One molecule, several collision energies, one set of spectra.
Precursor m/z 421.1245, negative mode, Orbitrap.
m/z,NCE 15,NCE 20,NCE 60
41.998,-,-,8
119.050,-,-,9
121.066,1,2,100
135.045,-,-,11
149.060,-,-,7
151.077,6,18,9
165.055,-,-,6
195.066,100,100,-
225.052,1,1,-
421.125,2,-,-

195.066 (C10H11O4-) rules the low-energy spectrum, and 121.066 (C8H9O-) rules the high-energy one.
Question: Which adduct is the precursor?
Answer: [M-H]-
Question: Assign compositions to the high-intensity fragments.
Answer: 195.066 C10H11O4-; 151.077 C9H11O2-; 135.045 C8H7O2-; 121.066 C8H9O-
Question: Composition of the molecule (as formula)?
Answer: C19H22N2O9
Question: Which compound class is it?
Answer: Nucleosides, nucleotides, and analogues / Pyrimidine nucleosides
Question: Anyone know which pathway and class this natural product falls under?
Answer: Carbohydrates / Nucleosides
Question: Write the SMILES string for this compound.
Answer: COc1cc(C)c(C(=O)OC2C(O)C(CO)OC2n2ccc(=O)[nH]c2=O)c(OC)c1
Question: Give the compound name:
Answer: kipukasin E
Question: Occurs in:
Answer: Aspergillus versicolor
